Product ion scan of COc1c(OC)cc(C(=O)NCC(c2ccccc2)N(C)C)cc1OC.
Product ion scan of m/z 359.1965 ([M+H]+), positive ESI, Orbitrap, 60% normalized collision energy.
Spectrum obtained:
strong (>30%): 195.065
medium (5-30%): 79.054 109.065 124.052 139.075 152.047 167.070 185.081
